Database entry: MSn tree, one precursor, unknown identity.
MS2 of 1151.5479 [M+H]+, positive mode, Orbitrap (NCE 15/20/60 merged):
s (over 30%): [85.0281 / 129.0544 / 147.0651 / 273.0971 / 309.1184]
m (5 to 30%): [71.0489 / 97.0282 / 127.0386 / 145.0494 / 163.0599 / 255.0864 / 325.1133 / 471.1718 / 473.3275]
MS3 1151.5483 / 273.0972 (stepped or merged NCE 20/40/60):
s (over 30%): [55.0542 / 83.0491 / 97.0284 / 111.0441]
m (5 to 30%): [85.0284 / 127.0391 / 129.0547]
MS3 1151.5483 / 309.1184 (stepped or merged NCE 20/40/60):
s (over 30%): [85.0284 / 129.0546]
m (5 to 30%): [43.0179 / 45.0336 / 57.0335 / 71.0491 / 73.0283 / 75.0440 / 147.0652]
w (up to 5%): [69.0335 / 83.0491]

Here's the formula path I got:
C54H87O26+, minus C42H70O19 gives C12H17O7+
C54H87O26+, minus C42H66O17 gives C12H21O9+
Molecular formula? C54H86O26
SMILES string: CC1OC(OC2C(CO)OC(OCC3OC(OC(=O)C45CCC6(C)C(=CCC7C8(C)CC(O)C(O)C(C)(C(=O)O)C8CCC76C)C4CC(C)(C)CC5O)C(OC4OC(CO)C(O)C(O)C4O)C(O)C3O)C(O)C2O)C(O)C(O)C1O
